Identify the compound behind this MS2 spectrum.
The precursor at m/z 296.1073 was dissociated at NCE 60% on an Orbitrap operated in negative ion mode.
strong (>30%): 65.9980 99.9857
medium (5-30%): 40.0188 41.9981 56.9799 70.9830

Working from [M-H]-: M = 296.1073 + 1.0073 = 297.1146 Da.
14 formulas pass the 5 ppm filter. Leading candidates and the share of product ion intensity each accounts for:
C13H19N3O3S -0.5 ppm, 100%
C8H20ClN7OS +2.4 ppm, 100%
C10H20FN3O4S -4.3 ppm, 100%
Coverage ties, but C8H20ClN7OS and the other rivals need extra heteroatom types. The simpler C13H19N3O3S is right (-0.5 ppm; RDBE 6).
Proposed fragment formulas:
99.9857 C3H2NOS-, loss of C10H16N2O2
70.9830 C2HNS-, loss of C11H17N2O3
41.9981 CNO-, loss of C12H18N2O2S; cyanate
40.0188 C2H2N-, loss of C11H16N2O3S
We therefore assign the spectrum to CCNC(=O)CC1CCCCN1C(=O)c1csc(=O)[nH]1, a compound of formula C13H19N3O3S.
